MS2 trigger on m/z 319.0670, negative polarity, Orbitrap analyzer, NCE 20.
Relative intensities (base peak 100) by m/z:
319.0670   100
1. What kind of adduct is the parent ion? [M-H]-
2. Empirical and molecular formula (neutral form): C14H13FN4O2S
